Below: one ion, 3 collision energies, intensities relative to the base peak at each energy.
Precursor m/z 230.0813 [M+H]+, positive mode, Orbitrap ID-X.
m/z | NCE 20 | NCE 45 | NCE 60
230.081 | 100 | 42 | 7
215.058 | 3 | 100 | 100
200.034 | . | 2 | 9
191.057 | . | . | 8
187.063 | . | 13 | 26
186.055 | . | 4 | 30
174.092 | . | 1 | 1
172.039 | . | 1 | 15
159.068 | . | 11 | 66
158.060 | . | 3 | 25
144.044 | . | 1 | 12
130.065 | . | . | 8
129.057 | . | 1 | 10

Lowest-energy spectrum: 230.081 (C13H12NO3+) on top. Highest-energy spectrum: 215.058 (C12H9NO3+) on top.
FRAGMENTS	215.058 C12H9NO3+; 187.063 C11H9NO2+; 186.055 C11H8NO2+; 172.039 C10H6NO2+; 158.060 C10H8NO+
FORMULA	C13H11NO3
CLASS	Quinolines and derivatives
SMILES	COc1ccc2c(OC)c3ccoc3nc2c1
NAME	Evolitrine
